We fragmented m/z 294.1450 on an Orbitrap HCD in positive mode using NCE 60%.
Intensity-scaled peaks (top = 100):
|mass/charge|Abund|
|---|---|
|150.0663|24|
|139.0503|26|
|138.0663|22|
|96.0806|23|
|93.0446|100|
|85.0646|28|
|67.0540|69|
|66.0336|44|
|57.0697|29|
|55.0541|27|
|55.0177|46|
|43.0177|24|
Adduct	[M+H]+
Formula	C14H19N3O4
Smiles	Cc1cc(C(=O)N(CCC(=O)O)CC2CCCO2)ncn1
